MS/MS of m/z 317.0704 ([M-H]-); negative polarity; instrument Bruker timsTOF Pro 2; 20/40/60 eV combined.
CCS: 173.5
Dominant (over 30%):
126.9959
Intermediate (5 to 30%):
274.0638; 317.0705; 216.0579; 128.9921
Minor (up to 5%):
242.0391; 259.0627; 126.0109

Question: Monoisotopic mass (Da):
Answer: 318.0771
Question: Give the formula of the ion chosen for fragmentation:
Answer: C16H14ClN2O3-
Question: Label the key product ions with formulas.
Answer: 274.0638 C15H13ClNO2-, 216.0579 C13H11ClN-, 126.9959 C6H4ClO-
Question: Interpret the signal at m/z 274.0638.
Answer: C15H13ClNO2-
Question: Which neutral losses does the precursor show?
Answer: CHNO (isocyanic acid) to 274.0638
Question: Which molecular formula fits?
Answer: C16H15ClN2O3
Question: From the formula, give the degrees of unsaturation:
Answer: 10
Question: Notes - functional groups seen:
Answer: amide; benzene ring; aryl chloride
Question: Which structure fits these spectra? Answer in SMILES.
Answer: NC(=O)Cc1ccccc1NC(=O)COc1ccc(Cl)cc1
Question: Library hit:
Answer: N-[2-(carbamoylmethyl)phenyl]-2-(4-chlorophenoxy)acetamide
